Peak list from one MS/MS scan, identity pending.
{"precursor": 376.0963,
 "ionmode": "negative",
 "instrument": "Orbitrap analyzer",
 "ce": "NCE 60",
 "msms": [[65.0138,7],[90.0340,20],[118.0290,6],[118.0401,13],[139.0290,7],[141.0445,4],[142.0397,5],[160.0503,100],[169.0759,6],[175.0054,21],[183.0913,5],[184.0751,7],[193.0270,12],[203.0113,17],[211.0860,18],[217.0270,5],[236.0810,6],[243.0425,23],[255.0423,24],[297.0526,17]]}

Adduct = [M-H]-
Formula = C20H16ClN5O
Smiles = O=C1CCCC2=C1C(c1ccccc1Cl)N1NC(c3ccncc3)=NC1=N2
